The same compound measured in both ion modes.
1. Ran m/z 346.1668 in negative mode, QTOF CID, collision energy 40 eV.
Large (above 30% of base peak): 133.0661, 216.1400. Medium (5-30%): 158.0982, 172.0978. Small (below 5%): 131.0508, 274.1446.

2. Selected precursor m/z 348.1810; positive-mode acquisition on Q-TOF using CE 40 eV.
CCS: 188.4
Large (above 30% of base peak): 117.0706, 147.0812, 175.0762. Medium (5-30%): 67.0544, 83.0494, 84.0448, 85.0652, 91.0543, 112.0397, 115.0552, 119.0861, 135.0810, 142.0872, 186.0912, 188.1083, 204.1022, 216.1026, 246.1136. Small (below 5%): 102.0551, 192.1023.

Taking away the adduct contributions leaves 347.1741 from 346.1668 as [M-H]-; 347.1737 from 348.1810 as [M+H]+.
Q: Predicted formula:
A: C19H25NO5
Q: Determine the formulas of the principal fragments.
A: from the [M+H]+ precursor, 175.0762 C11H11O2+; 147.0812 C10H11O+; 119.0861 C9H11+; 117.0706 C9H9+; 112.0397 C5H6NO2+
Q: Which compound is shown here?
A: 3-[2-(2,3-dihydro-1H-inden-5-yloxy)-N-(oxan-4-yl)acetamido]propanoic acid
Q: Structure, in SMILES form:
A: O=C(O)CCN(C(=O)COc1ccc2c(c1)CCC2)C1CCOCC1
